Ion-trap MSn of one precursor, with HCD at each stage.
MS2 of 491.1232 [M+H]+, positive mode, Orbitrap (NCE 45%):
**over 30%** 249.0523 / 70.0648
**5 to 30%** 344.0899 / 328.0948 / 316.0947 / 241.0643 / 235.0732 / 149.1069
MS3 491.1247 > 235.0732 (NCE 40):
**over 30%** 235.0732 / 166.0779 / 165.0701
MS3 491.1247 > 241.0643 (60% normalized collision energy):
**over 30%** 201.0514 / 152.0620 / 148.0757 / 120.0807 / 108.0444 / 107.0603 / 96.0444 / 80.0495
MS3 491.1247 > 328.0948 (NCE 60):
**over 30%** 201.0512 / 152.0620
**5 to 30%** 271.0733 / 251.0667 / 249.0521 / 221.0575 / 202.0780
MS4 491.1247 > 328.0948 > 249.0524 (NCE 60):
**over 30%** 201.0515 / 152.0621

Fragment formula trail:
C24H22F3N2O4S+ -(C10H12N2O4S)-> C14H10F3+
C24H22F3N2O4S+ -(C14H9F3O)-> C10H13N2O3S+
C24H22F3N2O4S+ -(C5H9NO3S)-> C19H13F3NO+ -(C5H5N)-> C14H8F3O+
formula: C24H21F3N2O4S
smiles: O=C(Cn1cc(S(=O)(=O)N2CCCC2)ccc1=O)c1ccc(-c2cccc(C(F)(F)F)c2)cc1
name: TBOPP
